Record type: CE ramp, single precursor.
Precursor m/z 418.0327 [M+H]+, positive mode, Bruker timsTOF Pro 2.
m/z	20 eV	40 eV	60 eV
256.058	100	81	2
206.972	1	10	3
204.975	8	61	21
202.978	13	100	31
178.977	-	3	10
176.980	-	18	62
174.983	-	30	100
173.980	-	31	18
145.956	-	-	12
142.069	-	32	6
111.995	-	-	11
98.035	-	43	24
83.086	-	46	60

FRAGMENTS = 256.058 C10H14N3OS2+, 173.980 C4H4N3OS2+, 145.956 C5H2Cl2N+, 111.995 C5H3ClN+, 83.086 C6H11+
FORMULA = C15H17Cl2N5OS2
SMILES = O=C(CSc1nnc(NC2CCCCC2)s1)Nc1ncc(Cl)cc1Cl
